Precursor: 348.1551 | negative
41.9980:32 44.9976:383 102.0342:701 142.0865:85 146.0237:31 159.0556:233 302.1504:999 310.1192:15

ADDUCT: [M+HCOO]-
FORMULA: C16H21N3O3
FRAGMENTS: 302.1504 C16H20N3O3-, 159.0556 C9H7N2O-, 142.0865 C7H12NO2-, 41.9980 CNO-
NEUTRAL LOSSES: CH2O2 (formic acid from the adduct) to 302.1504
GROUPS: amide; alcohol; benzene ring
SMILES: CCC(C)C(CO)NC(=O)c1nn(C)c(=O)c2ccccc12
INSTRUMENT: Orbitrap ID-X
COLLISION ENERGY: stepped or merged NCE 15/20/60
